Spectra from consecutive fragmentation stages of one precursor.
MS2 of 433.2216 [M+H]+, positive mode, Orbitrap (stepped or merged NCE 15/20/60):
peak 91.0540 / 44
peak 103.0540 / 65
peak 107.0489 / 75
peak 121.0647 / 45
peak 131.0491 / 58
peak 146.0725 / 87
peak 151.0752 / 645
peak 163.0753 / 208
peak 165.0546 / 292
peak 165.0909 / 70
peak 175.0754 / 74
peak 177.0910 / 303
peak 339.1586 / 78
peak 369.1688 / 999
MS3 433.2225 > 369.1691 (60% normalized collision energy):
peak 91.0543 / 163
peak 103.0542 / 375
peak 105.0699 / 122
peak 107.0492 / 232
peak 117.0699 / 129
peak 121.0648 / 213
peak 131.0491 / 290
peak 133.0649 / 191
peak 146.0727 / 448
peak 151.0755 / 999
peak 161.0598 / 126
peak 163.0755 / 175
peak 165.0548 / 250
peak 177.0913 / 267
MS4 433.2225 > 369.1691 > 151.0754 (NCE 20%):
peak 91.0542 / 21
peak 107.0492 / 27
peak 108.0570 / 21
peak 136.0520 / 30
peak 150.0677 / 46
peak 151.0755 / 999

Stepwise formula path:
C24H33O7+ -(C2H8O2)-> C22H25O5+ -(C13H14O3)-> C9H11O2+
Question: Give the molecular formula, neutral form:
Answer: C24H32O7
Question: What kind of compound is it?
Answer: Dibenzylbutane lignans
Question: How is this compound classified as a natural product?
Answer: Shikimates and Phenylpropanoids; Lignans; Dibenzylbutane lignans
Question: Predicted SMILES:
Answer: COCC(Cc1ccc(OC)c(OC)c1)C(COC)Cc1cc(OC)c2c(c1)OCO2
Question: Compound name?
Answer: Niranthin
